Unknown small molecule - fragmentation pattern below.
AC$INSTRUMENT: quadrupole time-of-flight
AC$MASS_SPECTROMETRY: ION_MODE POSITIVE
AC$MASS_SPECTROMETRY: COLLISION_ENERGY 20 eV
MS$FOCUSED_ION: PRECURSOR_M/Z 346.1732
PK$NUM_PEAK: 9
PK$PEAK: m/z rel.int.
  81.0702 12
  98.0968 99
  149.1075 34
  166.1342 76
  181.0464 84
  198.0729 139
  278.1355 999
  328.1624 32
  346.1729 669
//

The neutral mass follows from [M+H]+ as 346.1732 - 1.0073 = 345.1659 Da.
Accurate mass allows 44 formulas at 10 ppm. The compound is C19H21F2N3O (+1.9 ppm, 10 rings plus double bonds).
Diagnostic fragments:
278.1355 C16H18F2NO+, loss of C3H4N2
198.0729 C10H10F2NO+, loss of C9H12N2
181.0464 C10H7F2O+, loss of C9H15N3
166.1342 C9H16N3+, loss of C10H6F2O
98.0968 C6H12N+, loss of C13H10F2N2O
Structural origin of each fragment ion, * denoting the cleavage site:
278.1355 *C1CCCCC1NC(=O)C1CC1c1c(F)cccc1F
198.0729 *NC(=O)C1CC1c1c(F)cccc1F
181.0464 *C(=O)C1CC1c1c(F)cccc1F
166.1342 *NC1CCCCC1n1cccn1
With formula C19H21F2N3O, the structure that explains the spectrum is O=C(NC1CCCCC1n1cccn1)C1CC1c1c(F)cccc1F.
